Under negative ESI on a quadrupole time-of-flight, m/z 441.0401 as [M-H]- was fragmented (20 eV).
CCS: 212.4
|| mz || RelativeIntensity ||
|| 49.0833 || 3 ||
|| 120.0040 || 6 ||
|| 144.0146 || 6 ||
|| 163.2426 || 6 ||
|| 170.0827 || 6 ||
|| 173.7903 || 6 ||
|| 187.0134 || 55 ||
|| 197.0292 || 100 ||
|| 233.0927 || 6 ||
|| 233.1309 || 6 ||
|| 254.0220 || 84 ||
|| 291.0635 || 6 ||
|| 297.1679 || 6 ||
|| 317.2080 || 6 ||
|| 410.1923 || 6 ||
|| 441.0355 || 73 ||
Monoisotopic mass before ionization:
442.0478
The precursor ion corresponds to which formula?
C18H13ClF3N4O2S-
Write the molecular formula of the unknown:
C18H14ClF3N4O2S
What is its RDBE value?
12
Functional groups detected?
amide; lactam; benzene ring; thiophene; pyrazole; aryl fluoride; aryl chloride
Structure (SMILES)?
C(F)(F)c1nn(C)c2sc(C(=O)NC3CCN(c4ccc(F)c(Cl)c4)C3=O)cc12
